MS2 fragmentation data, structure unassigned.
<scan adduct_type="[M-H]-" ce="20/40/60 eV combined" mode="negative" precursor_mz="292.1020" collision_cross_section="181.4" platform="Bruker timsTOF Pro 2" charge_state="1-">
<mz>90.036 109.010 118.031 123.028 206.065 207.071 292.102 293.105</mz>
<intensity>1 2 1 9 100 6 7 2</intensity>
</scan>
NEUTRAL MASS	293.1086
PRECURSOR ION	C15H18NO3S-
FRAGMENTS	206.065 C11H12NOS-; 123.028 C7H7S-
FORMULA	C15H19NO3S
RDBE	7
GROUPS	carboxylic acid; amide; thiophene
SMILES	CC(CN(C(=O)C1CC1c1ccsc1)C1CC1)C(=O)O
